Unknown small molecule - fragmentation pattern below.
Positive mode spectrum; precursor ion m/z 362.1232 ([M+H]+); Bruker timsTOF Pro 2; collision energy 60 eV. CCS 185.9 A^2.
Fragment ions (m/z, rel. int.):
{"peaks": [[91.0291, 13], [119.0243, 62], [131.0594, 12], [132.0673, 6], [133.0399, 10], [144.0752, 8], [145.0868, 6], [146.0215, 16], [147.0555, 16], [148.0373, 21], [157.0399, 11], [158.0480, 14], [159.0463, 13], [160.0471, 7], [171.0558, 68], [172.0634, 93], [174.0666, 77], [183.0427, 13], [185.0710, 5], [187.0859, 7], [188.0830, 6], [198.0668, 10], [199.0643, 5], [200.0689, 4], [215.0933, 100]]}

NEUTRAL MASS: 361.1150
PRECURSOR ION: C17H15F3N5O+
FRAGMENTS: 215.0933 C11H11N4O+, 148.0373 C6H5F3N+, 146.0215 C6H3F3N+, 119.0243 C6H3N2O+, 91.0291 C5H3N2+
FORMULA: C17H14F3N5O
RDBE: 12
GROUPS: amide, pyridine, pyrazole, trifluoromethyl
SMILES: Cc1cc(C)n(-c2ccc(NC(=O)c3ccc(C(F)(F)F)cn3)cn2)n1
